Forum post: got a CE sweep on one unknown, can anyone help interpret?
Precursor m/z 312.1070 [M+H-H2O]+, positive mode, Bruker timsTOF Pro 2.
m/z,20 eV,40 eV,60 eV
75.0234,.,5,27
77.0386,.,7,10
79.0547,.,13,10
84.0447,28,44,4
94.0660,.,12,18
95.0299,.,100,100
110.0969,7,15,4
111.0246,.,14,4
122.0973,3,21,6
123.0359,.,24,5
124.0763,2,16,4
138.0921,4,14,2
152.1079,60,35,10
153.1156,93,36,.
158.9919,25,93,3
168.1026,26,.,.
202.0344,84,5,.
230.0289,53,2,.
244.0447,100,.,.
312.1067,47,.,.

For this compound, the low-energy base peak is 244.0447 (C10H11FNO3S+) and the high-energy base peak is 95.0299 (C6H4F+).
FRAGMENTS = 244.0447 C10H11FNO3S+, 230.0289 C9H9FNO3S+, 202.0344 C8H9FNO2S+, 158.9919 C6H4FO2S+, 153.1156 C9H15NO+, 123.0359 C3H9NO2S+, 110.0969 C7H12N+, 95.0299 C6H4F+
FORMULA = C15H20FNO4S
SMILES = c1cccc(F)c1S(=O)(=O)N1CCOCC1C1CCCC1O
